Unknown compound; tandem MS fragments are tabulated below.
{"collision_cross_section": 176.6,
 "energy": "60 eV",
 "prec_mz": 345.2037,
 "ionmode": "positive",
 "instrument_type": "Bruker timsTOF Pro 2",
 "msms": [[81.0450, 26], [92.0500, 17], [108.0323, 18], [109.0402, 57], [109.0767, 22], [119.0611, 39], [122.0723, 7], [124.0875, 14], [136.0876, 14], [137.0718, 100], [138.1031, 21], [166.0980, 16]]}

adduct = [M+H]+
formula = C17H24N6O2
name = N,N-dimethyl-4-[4-(5-propyl-1H-pyrazole-4-carbonyl)morpholin-2-yl]pyrimidin-2-amine
smiles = O=C(c1cn[nH]c1CCC)N1CCOC(c2ccnc(N(C)C)n2)C1
